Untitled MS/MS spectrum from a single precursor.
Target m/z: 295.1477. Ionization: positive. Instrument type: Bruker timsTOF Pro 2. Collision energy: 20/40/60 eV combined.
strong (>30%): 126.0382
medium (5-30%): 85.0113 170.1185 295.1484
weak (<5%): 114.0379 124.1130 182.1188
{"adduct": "[M+H]+", "formula": "C15H22N2O2S", "groups": "carboxylic acid; tertiary amine; pyrrolidine; thiazole", "smiles": "Cc1nc(C)c(CN2C(C(=O)O)CC3CCCCC32)s1"}
